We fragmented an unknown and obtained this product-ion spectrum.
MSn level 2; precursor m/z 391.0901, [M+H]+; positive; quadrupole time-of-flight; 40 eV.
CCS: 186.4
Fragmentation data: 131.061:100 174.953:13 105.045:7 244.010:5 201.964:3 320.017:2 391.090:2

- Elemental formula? C17H18N4O3S2
- Tentative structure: n12ccccc1nc(CNC(=O)c1sccc1S(=O)(=O)N1CCCC1)c2
